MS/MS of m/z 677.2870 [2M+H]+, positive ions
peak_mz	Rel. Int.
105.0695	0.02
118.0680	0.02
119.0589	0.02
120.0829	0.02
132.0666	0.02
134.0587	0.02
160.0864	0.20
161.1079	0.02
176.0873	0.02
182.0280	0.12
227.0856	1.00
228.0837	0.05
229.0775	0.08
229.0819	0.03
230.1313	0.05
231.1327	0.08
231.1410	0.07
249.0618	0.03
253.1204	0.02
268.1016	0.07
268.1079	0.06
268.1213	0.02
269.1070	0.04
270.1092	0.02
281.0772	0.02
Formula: C15H22N4O3S
Precursor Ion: C30H45N8O6S2+
Fragments: 160.0864 C9H10N3+
Smiles: CCCc1nc(CNc2ccc(C)c(S(=O)(=O)N(C)C)c2)no1
Name: N,N,2-trimethyl-5-{[(5-propyl-1,2,4-oxadiazol-3-yl)methyl]amino}benzene-1-sulfonamide
Instrument: Bruker timsTOF Pro 2
Collision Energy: 60 eV
